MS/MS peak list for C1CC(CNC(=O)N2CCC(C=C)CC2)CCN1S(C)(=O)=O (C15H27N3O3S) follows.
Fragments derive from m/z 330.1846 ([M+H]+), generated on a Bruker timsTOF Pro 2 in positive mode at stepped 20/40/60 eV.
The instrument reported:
m/z (Th), Abund
67.055, 9
70.066, 4
83.086, 3
84.082, 3
93.071, 4
95.086, 18
96.080, 4
112.113, 100
122.028, 4
138.092, 64
176.074, 13
219.080, 18
330.185, 52
